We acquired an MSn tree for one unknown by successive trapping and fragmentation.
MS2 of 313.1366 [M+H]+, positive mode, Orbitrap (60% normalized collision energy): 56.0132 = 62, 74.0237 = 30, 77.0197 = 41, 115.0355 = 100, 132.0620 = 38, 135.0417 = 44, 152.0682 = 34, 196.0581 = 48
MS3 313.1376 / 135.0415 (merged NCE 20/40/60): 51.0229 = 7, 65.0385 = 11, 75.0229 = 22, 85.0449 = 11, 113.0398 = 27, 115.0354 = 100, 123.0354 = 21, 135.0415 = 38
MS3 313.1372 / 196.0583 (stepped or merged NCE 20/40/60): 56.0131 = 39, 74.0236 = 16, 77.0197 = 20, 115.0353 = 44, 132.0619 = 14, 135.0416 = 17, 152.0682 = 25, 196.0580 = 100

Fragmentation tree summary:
C12H20F3N2O4+, minus C6H14N2O4 gives C6H6F3+
C12H20F3N2O4+, minus C5H11NO2 gives C7H9F3NO2+
FORMULA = C12H19F3N2O4
SMILES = O=C(NCC1COCCO1)N1CCC(O)(C(F)(F)F)CC1
